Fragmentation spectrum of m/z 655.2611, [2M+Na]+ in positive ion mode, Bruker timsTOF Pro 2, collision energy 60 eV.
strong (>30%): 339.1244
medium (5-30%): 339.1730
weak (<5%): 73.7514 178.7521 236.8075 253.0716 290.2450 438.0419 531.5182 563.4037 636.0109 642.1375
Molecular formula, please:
C16H20N4OS
